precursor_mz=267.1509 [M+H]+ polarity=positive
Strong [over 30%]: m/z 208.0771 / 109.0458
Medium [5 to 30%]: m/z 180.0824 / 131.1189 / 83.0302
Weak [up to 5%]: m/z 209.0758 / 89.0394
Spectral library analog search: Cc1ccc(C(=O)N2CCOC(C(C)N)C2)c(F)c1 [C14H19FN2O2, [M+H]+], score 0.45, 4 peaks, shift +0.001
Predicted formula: C14H19FN2O2
Give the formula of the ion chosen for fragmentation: C14H20FN2O2+
Which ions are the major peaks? 208.0771 C11H11FNO2+, 180.0824 C10H11FNO+, 131.1189 C6H15N2O+, 109.0458 C7H6F+
What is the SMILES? CC(C)NC(=O)CN(C)C(=O)Cc1ccc(F)cc1
Which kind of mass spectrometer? Bruker timsTOF Pro 2
Which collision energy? 20/40/60 eV combined
Collision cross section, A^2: 232.5
